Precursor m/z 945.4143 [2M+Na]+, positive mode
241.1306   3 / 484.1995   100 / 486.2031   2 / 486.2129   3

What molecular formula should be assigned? C27H28FN3O3
Instrument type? Bruker timsTOF Pro 2
Collision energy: 20/40/60 eV combined
Collision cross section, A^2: 294.1
